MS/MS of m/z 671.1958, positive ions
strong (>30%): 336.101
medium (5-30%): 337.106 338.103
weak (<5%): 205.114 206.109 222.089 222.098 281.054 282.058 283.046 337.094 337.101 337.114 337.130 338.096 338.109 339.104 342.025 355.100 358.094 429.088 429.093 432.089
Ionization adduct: [2M+H]+
Best-fit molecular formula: C15H17N3O4S
Top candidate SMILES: O=C(O)CCC1Cc2ccccc2N(S(=O)(=O)c2c[nH]cn2)C1
Which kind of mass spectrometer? Bruker timsTOF Pro 2
Energy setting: 20 eV
Collision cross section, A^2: 237.5
